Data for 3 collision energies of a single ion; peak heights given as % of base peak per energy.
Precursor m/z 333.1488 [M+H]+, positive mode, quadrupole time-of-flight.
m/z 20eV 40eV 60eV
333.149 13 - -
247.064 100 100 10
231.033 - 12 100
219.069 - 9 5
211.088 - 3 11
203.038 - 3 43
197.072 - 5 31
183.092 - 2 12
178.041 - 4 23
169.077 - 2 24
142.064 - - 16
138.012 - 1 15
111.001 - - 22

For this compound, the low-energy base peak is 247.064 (C13H12ClN2O+) and the high-energy base peak is 231.033 (C12H8ClN2O+).
Q: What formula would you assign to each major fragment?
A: 247.064 C13H12ClN2O+; 231.033 C12H8ClN2O+; 203.038 C11H8ClN2+; 183.092 C12H11N2+; 169.077 C11H9N2+; 111.001 C6H4Cl+
Q: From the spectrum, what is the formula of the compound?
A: C17H21ClN4O
Q: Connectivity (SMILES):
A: CC(C)c1c(C(=O)N2CCC(N)C2)cnn1-c1cccc(Cl)c1
